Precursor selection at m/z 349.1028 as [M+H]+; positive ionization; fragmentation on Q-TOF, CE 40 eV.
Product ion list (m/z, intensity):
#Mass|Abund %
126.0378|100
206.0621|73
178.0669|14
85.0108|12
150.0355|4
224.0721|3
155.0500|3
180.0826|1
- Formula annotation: C17H17FN2O3S
- Give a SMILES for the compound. Cc1nc(C)c(COC(=O)c2cc(N3CCCC3=O)ccc2F)s1
